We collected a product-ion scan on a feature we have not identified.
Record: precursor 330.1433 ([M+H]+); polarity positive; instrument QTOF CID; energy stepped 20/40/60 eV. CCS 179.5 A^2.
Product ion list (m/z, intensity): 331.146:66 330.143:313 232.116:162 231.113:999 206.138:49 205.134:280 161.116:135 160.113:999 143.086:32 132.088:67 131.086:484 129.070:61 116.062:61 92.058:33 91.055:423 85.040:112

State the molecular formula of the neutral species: C15H18F3N3O2. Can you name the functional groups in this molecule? amide, tertiary amine, urea, benzene ring, pyrrolidine, trifluoromethyl. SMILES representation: O=C(CN1CCC(c2ccccc2)C1)NC(=O)NCC(F)(F)F. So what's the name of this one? 1-[2-(3-phenylpyrrolidin-1-yl)acetyl]-3-(2,2,2-trifluoroethyl)urea.
